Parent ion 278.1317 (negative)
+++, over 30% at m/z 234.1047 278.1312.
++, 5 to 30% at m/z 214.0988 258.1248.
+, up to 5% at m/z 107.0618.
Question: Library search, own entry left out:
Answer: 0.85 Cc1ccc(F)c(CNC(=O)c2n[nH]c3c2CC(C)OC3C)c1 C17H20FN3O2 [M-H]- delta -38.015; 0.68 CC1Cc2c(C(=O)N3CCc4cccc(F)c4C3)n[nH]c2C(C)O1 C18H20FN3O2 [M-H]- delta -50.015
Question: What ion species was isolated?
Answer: [M-H]-
Question: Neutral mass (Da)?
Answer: 279.1383
Question: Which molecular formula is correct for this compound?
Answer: C14H18FN3O2
Question: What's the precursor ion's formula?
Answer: C14H17FN3O2-
Question: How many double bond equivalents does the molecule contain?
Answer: 7
Question: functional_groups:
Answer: amide, pyrazole
Question: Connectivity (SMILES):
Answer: CC1Cc2c(C(=O)N3CCC=C(F)C3)n[nH]c2C(C)O1
Question: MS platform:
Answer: Bruker timsTOF Pro 2
Question: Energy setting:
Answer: 20 eV
Question: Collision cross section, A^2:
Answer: 167.4
